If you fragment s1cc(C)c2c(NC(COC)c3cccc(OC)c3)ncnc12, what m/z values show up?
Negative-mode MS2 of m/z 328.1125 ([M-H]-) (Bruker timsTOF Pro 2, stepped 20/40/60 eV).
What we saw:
118.0303(3%)
132.0457(2%) <C8H6NO->
163.0338(34%) <C8H7N2S->
268.0544(3%) <C14H10N3OS->
280.0553(33%) <C15H10N3OS->
283.0786(11%)
296.0866(100%) <C16H14N3OS->
328.1127(84%) <C17H18N3O2S->
CCS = 181.9
